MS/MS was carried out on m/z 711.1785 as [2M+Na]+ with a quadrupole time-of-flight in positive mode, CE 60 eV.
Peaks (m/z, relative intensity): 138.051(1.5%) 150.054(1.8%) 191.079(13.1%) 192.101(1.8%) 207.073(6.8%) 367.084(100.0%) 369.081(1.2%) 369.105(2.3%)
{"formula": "C15H18ClFN2O4", "precursor_ion": "C30H36Cl2F2N4NaO8+", "name": "1-[2-(4-chloro-3-fluorophenoxy)acetyl]-2-(methoxymethyl)pyrrolidine-2-carboxamide", "smiles": "COCC1(C(N)=O)CCCN1C(=O)COc1ccc(Cl)c(F)c1"}
